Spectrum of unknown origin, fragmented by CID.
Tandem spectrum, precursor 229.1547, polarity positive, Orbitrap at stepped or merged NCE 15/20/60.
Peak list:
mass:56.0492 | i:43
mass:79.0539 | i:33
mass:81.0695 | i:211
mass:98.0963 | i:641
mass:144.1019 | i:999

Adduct [M+H]+ -> M = 229.1547 - 1.0073 = 228.1474 Da
At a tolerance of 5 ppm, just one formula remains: C11H20N2O3, with +0.1 ppm error and an RDBE of 3.
How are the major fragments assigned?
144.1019 C7H14NO2+, loss of C4H7NO
98.0963 C6H12N+, loss of C5H9NO3
81.0695 C6H9+, loss of C5H12N2O3
79.0539 C6H7+, loss of C5H14N2O3
56.0492 C3H6N+, loss of C8H15NO3
Output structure CC(C)NC(=O)NC1(C(=O)O)CCCCC1, formula C11H20N2O3.
